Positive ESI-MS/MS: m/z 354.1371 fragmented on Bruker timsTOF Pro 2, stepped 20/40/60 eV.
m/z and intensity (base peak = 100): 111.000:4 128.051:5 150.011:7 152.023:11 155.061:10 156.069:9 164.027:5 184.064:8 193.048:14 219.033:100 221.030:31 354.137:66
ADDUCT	[M+H]+
FORMULA	C20H20ClN3O
SMILES	Cc1cc(C)c(NC(=O)c2cnn(-c3ccccc3Cl)c2C)c(C)c1
